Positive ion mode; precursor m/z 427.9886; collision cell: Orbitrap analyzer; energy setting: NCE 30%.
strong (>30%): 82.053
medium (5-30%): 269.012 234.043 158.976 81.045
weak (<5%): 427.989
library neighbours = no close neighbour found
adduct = [M+H]+
neutral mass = 426.9813
formula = C18H13Cl4N3O
fragments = 269.012 C11H9Cl2N3O+; 234.043 C11H9ClN3O+; 82.053 C4H6N2+
rdbe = 12
groups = benzene ring; imidazole; aryl chloride
name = oxiconazole
smiles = c1c(Cl)ccc(CON=C(Cn2ccnc2)c2ccc(Cl)cc2Cl)c1Cl
